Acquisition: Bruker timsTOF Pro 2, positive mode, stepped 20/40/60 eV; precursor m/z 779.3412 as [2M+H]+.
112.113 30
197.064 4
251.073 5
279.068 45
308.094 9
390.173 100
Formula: C19H21F2N5O2
Precursor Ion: C38H43F4N10O4+
Smiles: O=C(Nc1nc(-c2c(F)cccc2F)n[nH]1)C1CC(=O)N(C2CCCCC2)C1
